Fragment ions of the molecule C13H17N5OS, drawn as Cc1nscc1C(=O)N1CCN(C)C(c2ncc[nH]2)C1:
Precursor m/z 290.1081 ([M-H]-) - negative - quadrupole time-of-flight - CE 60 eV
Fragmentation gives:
+++ (above 30% of base peak)	98.0074 / 107.0489 / 165.1145
++ (5-30%)	80.0383 / 81.0466 / 91.0313 / 92.0258 / 93.0458 / 105.0350 / 106.0412 / 106.0436 / 107.0546 / 122.0744 / 133.0410 / 149.0202 / 149.0291 / 156.0447 / 172.0528
+ (below 5%)	206.0339
CCS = 163.2
